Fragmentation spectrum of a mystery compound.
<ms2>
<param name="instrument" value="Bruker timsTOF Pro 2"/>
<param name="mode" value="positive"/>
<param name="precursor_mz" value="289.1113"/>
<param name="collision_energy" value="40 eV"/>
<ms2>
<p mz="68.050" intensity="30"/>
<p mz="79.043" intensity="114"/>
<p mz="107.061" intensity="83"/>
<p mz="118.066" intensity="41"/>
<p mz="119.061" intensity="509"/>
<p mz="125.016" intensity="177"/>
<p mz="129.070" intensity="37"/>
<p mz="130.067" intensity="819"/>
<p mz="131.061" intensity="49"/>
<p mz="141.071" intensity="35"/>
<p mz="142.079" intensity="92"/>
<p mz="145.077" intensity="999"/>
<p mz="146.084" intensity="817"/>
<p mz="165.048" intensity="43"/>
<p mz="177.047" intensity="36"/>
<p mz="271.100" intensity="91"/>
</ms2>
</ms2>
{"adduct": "[M+H]+", "neutral_mass": "288.1029", "diagnostic_ions": "125.016 = chlorobenzyl", "formula": "C16H17ClN2O", "rdbe": "9", "smiles": "OC1(Cc2cccc(Cl)c2)CCN(c2ccccn2)C1"}
